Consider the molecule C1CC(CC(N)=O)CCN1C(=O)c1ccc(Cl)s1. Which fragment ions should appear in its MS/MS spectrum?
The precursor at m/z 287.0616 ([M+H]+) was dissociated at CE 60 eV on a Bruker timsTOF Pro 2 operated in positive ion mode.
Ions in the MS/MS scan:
72.984	68
116.956	32	C4H2ClS+
144.951	100	C5H2ClOS+
